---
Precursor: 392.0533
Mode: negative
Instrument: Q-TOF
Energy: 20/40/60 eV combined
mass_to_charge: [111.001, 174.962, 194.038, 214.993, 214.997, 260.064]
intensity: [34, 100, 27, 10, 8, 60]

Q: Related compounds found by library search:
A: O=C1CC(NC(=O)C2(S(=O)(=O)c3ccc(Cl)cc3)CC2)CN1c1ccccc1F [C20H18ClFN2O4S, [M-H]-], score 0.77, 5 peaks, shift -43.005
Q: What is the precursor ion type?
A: [M-H]-
Q: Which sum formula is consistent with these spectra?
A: C19H17ClFNO3S
Q: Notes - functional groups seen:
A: amide; sulfone; benzene ring; aryl fluoride; aryl chloride
Q: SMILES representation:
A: O=C(NC1CC1c1ccc(F)cc1)C1(S(=O)(=O)c2ccc(Cl)cc2)CC1
